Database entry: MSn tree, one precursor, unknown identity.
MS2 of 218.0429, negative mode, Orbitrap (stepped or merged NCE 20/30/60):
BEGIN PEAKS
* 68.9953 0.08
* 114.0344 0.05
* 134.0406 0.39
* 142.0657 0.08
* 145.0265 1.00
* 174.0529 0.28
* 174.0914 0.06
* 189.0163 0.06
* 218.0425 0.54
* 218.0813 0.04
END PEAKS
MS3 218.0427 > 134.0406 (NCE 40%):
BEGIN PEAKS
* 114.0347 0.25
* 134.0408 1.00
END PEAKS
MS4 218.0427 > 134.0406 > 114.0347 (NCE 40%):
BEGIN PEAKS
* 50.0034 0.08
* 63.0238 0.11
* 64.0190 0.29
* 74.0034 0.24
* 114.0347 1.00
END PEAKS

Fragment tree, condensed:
C9H7F3NO2- -(CH2F2O2)-> C8H5FN- -(FH)-> C8H4N-
Adduct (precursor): [M-H]-. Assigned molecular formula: C9H8F3NO2. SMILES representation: c1cccc(C(F)(F)F)c1NCC(=O)O.
